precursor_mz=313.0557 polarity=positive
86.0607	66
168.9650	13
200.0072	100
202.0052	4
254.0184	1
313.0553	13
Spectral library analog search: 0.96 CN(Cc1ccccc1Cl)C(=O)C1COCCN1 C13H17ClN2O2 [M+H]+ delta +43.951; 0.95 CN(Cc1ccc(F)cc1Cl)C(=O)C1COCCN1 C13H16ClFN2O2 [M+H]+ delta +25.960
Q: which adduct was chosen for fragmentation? [M+H]+
Identify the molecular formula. C13H17BrN2O2
Annotate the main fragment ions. 200.0072 C8H11BrN+; 168.9650 C7H6Br+; 86.0607 C4H8NO+
Elucidated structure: CN(Cc1ccccc1Br)C(=O)C1COCCN1
Any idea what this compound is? N-[(2-bromophenyl)methyl]-N-methylmorpholine-3-carboxamide
MS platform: Bruker timsTOF Pro 2
CE: 20 eV
